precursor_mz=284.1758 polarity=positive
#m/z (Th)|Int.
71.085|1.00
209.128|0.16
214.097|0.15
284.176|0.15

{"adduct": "[M+H-H2O]+", "formula": "C17H23N3O2", "smiles": "CCCC(C)C(=O)Nc1c(C)n(C)n(-c2ccccc2)c1=O", "name": "N-(1,5-dimethyl-3-oxo-2-phenyl-2,3-dihydro-1H-pyrazol-4-yl)-2-methylpentanamide", "instrument": "Orbitrap ID-X", "collision_energy": "30% (normalized)"}
